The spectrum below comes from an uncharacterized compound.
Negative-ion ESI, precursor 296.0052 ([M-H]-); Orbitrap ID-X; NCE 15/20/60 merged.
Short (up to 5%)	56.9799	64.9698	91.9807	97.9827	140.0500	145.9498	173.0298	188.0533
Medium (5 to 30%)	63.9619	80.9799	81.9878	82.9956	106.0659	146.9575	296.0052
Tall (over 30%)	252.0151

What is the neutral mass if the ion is [M-H]-? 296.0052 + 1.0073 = 297.0125 Da.
There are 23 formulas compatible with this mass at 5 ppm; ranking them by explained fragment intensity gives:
C12H11NO4S2 -1.6 ppm, 100%
C10H5F2N5O2S -2.4 ppm, 89%
C6H10F3NO7S -1.8 ppm, 86%
C10H11ClF2NO3P -2.8 ppm, 63%
C11H11Cl2F2NO2 -3.4 ppm, 61%
Fragment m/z 106.0659 (C7H8N-) is derivable from C12H11NO4S2 only; C10H5F2N5O2S lacks the atoms for it.
We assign C12H11NO4S2, which fits the MS/MS peaks best (-1.6 ppm; RDBE = 8).
Candidate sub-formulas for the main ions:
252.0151 C11H10NO2S2-, loss of carbon dioxide (CO2)
106.0659 C7H8N-, loss of C5H2O4S2
82.9956 C4H3S-, loss of C8H7NO4S
80.9799 C4HS-, loss of C8H9NO4S
63.9619 O2S-, loss of C12H10NO2S
The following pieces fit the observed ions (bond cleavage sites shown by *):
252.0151 *c1cc(S(=O)(=O)N(C)c2ccccc2)cs1
106.0659 *N(C)c1ccccc1
82.9956 *c1csc(*)c1
80.9799 *c1csc(*)c1
The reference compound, CN(c1ccccc1)S(=O)(=O)c1csc(C(=O)O)c1, has the formula C12H11NO4S2.
